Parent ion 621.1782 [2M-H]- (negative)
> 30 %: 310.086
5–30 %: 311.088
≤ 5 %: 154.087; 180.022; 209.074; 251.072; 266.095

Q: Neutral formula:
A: C15H18ClNO4
Q: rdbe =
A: 7
Q: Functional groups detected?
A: carboxylic acid, amide, benzene ring, aryl chloride
Q: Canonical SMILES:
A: CN(CC(=O)O)C(=O)C1(c2ccccc2Cl)CCOCC1
Q: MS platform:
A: Bruker timsTOF Pro 2
Q: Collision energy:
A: stepped 20/40/60 eV
Q: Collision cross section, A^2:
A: 234.4
